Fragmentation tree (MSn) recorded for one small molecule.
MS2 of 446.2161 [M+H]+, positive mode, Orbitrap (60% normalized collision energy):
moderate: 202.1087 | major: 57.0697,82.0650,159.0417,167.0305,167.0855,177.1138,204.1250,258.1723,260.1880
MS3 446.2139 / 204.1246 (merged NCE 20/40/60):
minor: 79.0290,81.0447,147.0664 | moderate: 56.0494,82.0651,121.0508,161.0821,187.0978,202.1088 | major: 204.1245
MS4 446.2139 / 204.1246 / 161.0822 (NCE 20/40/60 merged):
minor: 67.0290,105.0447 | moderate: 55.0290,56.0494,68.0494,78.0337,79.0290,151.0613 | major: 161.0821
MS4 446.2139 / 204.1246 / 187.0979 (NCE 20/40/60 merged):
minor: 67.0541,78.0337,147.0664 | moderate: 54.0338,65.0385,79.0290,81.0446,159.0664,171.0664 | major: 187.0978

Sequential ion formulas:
C23H27F3N5O+, minus C13H13F3O gives C10H14N5+, minus C2H5N gives C8H9N4+
C23H27F3N5O+, minus C13H13F3O gives C10H14N5+, minus H3N gives C10H11N4+
Molecular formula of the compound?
C23H26F3N5O
Structure, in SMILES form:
CC(C)(C)c1ccc2nnc(C3CCN(C(=O)Cc4cccc(C(F)(F)F)c4)CC3)n2n1
